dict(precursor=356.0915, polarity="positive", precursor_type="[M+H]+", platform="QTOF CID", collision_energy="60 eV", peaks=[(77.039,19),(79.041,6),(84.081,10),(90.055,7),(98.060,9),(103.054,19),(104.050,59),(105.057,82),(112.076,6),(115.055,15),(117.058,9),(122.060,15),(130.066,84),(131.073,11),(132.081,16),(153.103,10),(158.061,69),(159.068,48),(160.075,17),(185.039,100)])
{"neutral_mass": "355.0838", "precursor_ion": "C14H18N3O6S+", "diagnostic_ions": "77.039 = phenyl", "formula": "C14H17N3O6S", "smiles": "C1C(C(=O)N(C)CC(=O)O)CC(=O)N1c1cccc(S(N)(=O)=O)c1"}
